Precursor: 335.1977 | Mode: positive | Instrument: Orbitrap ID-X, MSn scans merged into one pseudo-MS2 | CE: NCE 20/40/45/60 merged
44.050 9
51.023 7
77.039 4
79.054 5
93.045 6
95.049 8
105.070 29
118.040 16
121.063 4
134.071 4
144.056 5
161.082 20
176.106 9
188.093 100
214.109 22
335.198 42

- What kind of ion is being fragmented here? [M+H]+
- Formula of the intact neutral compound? C19H22N6
- RDBE: 12
- What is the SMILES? c1ccc(CCN2CCN(c3cc(-n4ccnc4)ncn3)CC2)cc1
